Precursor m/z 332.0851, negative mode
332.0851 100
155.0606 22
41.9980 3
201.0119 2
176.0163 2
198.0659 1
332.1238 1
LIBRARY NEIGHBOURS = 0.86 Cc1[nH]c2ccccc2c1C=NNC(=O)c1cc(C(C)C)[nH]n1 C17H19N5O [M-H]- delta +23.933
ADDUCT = [M-H]-
CANDIDATE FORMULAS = C13H18Cl2FN5 (+0.1 ppm), C14H15F4N3S (+0.3 ppm), C11H11N9O4 (-3.1 ppm), C11H22ClF2N3S2 (+3.6 ppm), C19H15N3OS (-3.6 ppm); 39 CHNOPSFCl formulas within 5 ppm
FORMULA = C19H15N3OS
PRECURSOR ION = C19H14N3OS-
SMILES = Cc1[nH]c2ccccc2c1C=NNC(=O)c1csc2ccccc12
INSTRUMENT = Orbitrap ID-X
COLLISION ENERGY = 20% (normalized)
